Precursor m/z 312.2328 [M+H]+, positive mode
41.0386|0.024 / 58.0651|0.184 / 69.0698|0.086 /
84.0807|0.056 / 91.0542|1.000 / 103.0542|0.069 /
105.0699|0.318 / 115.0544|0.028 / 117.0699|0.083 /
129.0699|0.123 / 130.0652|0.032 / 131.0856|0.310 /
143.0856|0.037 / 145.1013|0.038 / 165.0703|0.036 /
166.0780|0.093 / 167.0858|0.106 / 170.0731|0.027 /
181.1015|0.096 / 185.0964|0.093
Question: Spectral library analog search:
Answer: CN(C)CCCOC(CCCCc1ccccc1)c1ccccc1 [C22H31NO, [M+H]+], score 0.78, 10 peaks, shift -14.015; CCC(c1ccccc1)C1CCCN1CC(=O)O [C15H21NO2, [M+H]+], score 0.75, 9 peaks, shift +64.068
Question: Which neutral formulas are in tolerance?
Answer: C13H31ClFN5 (+1.0 ppm), C18H30FNO2 (-1.7 ppm), C21H29NO (+2.0 ppm), C11H27F2N7O (+3.2 ppm), C11H30FN7S (-3.9 ppm)
Question: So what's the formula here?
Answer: C21H29NO
Question: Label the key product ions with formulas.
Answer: 131.0856 C10H11+; 105.0699 C8H9+; 91.0542 C7H7+
Question: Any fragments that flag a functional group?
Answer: 91.0542 = benzyl/tropylium; 58.0651 = dimethyliminium
Question: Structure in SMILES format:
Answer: CN(C)CCCC(C)(O)C(Cc1ccccc1)c1ccccc1
Question: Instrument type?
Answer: Orbitrap ID-X
Question: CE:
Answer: 60% (normalized)
